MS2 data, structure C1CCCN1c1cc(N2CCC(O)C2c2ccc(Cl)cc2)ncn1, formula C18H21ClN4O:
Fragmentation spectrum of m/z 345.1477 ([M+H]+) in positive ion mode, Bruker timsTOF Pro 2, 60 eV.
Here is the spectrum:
ms2:
  - [121.0768, 323]
  - [125.0158, 452]
  - [135.0673, 841]
  - [137.0952, 165]
  - [164.1063, 227]
  - [175.0985, 283]
  - [177.1143, 999]
Ion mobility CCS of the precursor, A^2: 181.0
